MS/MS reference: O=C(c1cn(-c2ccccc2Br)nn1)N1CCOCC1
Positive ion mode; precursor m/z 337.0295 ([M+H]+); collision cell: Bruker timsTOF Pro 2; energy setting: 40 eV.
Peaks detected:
(145.0529 1.00) (C7H5N4+), (221.9555 0.74), (117.0578 0.54), (193.9602 0.37), (143.0736 0.34), (143.0366 0.29)
CCS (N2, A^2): 165.7
